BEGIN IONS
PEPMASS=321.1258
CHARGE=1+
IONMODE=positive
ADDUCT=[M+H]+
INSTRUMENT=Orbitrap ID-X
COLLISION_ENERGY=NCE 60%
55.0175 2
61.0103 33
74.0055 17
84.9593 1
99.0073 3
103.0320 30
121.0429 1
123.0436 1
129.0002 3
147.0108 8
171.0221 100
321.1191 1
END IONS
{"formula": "C16H20N2O3S", "smiles": "CCCOc1ccc(Cc2c(O)nc(SC)[nH]c2=O)cc1C", "name": "5-(3-methyl-4-propoxybenzyl)-2-(methylsulfanyl)-4,6-pyrimidinediol"}
